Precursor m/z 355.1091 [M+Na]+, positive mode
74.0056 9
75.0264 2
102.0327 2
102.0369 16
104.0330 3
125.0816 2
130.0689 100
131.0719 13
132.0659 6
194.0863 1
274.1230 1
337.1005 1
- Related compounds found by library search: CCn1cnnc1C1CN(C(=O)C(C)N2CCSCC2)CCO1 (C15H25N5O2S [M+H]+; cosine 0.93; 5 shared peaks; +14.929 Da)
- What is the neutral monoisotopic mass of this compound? 332.1195
- Chemical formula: C17H20N2O3S
- Deduced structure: Cc1nc(C(=O)OCCN2CCSCC2)c(-c2ccccc2)o1
- Name: 2-(thiomorpholin-4-yl)ethyl 2-methyl-5-phenyl-1,3-oxazole-4-carboxylate
- Instrument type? Bruker timsTOF Pro 2
- Which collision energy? 40 eV
- CCS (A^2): 183.3
